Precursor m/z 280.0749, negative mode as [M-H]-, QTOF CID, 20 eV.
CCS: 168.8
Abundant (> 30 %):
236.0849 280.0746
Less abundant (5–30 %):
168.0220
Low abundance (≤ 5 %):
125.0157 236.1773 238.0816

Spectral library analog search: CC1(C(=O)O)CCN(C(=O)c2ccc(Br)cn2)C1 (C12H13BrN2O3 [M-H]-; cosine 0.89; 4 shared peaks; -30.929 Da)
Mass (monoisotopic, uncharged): 281.0819
Which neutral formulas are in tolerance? C14H16ClNO3 (+1.1 ppm), C12H12FN3O4 (+3.5 ppm), C10H17F2N3S2 (-3.6 ppm), C9H16FN3O4S (-8.5 ppm); 31 CHNOPSFCl formulas within 10 ppm
Chemical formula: C14H16ClNO3
Note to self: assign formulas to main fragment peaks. 236.0849 C13H15ClNO-; 168.0220 C8H7ClNO-; 125.0157 C7H6Cl-
Q: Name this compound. 1-(3-chloro-5-methylbenzoyl)-3-methylpyrrolidine-3-carboxylic acid
Candidate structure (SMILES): Cc1cc(Cl)cc(C(=O)N2CCC(C)(C(=O)O)C2)c1
